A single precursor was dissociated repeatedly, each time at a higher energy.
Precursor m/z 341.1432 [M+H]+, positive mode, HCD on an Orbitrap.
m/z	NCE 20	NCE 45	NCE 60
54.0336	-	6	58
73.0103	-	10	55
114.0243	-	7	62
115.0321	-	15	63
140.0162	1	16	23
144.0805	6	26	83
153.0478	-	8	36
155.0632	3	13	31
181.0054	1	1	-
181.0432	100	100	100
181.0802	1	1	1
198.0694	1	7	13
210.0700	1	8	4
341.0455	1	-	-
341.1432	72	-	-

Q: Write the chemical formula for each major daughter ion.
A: 198.0694 C8H12N3OS+, 181.0432 C8H9N2OS+, 155.0632 C7H11N2S+, 153.0478 C7H9N2S+, 144.0805 C10H10N+, 140.0162 C6H6NOS+, 115.0321 C4H7N2S+, 114.0243 C4H6N2S+
Q: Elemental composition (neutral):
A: C18H20N4OS
Q: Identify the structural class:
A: Indoles and derivatives / Indoles
Q: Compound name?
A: 2-(cyclopropylamino)-N-[2-(1H-indol-3-yl)ethyl]-4-methyl-1,3-thiazole-5-carboxamide
Q: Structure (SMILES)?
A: c1(NC2CC2)nc(C)c(C(=O)NCCc2c[nH]c3ccccc23)s1
